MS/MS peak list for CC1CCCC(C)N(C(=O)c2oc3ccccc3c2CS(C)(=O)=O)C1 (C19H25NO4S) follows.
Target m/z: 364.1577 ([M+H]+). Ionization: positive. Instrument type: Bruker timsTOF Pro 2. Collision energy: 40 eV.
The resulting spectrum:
|m/e|abundance [%]|label|
|---|---|---|
|103.0549|2|C8H7+|
|109.1018|5|C8H13+|
|131.0497|59|C9H7O+|
|145.0655|5||
|152.1077|2|C9H14NO+|
|159.0445|100|C10H7O2+|
|171.0811|2||
|174.0557|7|C10H8NO2+|
|175.0397|2||
|185.0967|4||
|186.0554|5|C11H8NO2+|
|284.1659|39|C18H22NO2+|
CCS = 182.8
